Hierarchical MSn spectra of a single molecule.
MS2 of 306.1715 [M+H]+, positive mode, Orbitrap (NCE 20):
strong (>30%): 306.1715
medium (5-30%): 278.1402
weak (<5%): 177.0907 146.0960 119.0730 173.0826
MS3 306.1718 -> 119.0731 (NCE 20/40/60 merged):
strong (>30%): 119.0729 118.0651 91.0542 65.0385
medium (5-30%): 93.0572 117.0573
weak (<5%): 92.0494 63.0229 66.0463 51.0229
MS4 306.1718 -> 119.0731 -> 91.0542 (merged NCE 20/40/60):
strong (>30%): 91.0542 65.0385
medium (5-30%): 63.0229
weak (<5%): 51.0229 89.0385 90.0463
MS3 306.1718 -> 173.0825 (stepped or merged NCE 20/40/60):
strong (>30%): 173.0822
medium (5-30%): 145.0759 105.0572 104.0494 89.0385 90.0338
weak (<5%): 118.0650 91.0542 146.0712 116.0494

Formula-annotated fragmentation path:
C18H20N5+ -(C10H11N4)-> C8H9N+ -(CH2N)-> C7H7+
C18H20N5+ -(C9H11N)-> C9H9N4+
Formula: C18H19N5
Smiles: c1cc(NCc2ccc(C3CCC3)nc2)cc(-c2ncn[nH]2)c1
